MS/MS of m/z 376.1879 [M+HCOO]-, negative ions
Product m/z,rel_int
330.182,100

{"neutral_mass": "331.1896", "formula": "C18H25N3O3", "smiles": "CNC(=O)c1ccc(NC(=O)CNC(=O)CCC2CCCC2)cc1", "instrument": "Orbitrap ID-X", "collision_energy": "NCE 15"}
